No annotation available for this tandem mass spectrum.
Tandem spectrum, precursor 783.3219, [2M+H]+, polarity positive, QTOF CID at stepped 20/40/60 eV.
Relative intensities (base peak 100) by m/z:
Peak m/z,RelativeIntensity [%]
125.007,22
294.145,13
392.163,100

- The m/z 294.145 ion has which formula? C14H20N3O4+
- Composition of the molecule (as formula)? C19H25N3O4S
- Can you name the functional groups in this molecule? amide, carbamate, piperidine, pyrrolidine, thiophene
- SMILES: CCC(=O)N1CC2OC(=O)N(C3CCN(C(=O)c4ccc(C)s4)CC3)C2C1
